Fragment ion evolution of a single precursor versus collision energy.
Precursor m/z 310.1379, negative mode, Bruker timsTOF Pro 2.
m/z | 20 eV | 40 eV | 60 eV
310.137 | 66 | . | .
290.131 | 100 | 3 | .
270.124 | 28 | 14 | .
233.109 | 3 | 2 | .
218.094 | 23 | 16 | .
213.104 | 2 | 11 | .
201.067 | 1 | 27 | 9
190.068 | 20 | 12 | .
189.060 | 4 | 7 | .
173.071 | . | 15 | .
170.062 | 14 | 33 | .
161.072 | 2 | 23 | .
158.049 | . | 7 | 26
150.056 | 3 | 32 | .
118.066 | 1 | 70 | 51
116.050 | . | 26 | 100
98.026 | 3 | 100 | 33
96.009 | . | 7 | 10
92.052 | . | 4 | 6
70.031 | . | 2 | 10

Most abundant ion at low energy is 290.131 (C15H17FN3O2-); at high energy it is 116.050 (C8H6N-).
ADDUCT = [M-H]-
FRAGMENTS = 290.131 C15H17FN3O2-, 270.124 C15H16N3O2-, 218.094 C11H12N3O2-, 213.104 C10H14FN2O2-, 201.067 C11H9N2O2-, 190.068 C8H10F2NO2-, 173.071 C10H9N2O-, 170.062 C11H8NO-
FORMULA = C15H19F2N3O2
SMILES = N(CCC(C)(F)F)C(=O)C1CC(=O)N(C)C1c1cccnc1
